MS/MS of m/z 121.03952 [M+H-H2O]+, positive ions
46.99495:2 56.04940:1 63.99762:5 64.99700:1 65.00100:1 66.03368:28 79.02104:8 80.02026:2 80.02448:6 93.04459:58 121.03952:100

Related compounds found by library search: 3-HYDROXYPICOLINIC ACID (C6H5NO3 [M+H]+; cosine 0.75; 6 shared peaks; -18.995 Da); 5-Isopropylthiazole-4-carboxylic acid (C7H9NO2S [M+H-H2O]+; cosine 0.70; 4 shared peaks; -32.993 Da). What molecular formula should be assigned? C6H6N2O2. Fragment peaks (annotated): 93.04459 C5H5N2+. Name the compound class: Azoles / Imidazoles. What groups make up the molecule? carboxylic acid; imidazole. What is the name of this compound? urocanic acid. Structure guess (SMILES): [nH]1cncc1C=CC(=O)O. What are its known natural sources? Homo sapiens. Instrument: Orbitrap ID-X. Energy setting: NCE 20/45/60 merged.
